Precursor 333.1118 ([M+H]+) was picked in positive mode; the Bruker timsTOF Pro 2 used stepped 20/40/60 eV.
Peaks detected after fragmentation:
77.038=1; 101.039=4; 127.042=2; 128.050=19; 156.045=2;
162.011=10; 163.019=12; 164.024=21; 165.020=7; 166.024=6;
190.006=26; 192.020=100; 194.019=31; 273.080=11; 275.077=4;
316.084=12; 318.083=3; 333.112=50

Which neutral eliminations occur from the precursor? H3N (ammonia) to 316.084
Elemental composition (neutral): C16H17ClN4O2
Deduced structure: NC(=O)NC1CCN(C(=O)c2ccc(Cl)c3ncccc23)CC1
